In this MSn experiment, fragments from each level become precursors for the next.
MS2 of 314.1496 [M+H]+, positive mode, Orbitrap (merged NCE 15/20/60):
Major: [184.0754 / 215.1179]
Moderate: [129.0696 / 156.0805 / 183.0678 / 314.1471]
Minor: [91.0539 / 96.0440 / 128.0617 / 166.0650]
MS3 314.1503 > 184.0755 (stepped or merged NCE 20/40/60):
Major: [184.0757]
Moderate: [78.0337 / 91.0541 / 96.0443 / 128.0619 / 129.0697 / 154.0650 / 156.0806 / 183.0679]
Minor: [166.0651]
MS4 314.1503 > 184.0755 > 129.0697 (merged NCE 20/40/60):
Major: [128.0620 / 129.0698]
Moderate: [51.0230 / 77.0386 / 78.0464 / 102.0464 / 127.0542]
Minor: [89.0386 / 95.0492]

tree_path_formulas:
C17H20N3O3+ -(C5H10N2O2)-> C12H10NO+ -(C2HNO)-> C10H9+
FORMULA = C17H19N3O3
NAME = 2-ACETAMIDO-N-METHYL-N-[(2-PHENOXYPYRIDIN-3-YL)METHYL]ACETAMIDE
SMILES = CC(=O)NCC(=O)N(C)Cc1cccnc1Oc1ccccc1
